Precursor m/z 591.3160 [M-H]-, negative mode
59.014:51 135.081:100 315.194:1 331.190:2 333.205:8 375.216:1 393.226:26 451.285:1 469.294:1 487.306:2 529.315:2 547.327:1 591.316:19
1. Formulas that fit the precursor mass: C29H45F5N4OS (-0.2 ppm), C28H47ClF6N2O2 (+0.4 ppm), C24H52N2O12S (-1.4 ppm), C32H48O10 (-2.5 ppm), C27H45FN10S2 (-3.6 ppm); 181 CHNOPSFCl formulas within 5 ppm
2. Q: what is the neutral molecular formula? C32H48O10
3. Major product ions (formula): 393.226 C22H33O6-; 135.081 C9H11O-; 59.014 C2H3O2-
4. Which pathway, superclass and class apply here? Terpenoids > Triterpenoids
5. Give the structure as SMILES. C(C)(O)(C(=O)CCC(C)(C)OC(C)=O)C1C(O)CC2(C)C3CC=C(C(C)(C)C(=O)O)C(CC(=O)O)C3(C)C(=O)CC12C
6. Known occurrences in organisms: Trichosanthes cucumeroides
7. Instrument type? Orbitrap ID-X
8. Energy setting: 20% (normalized)
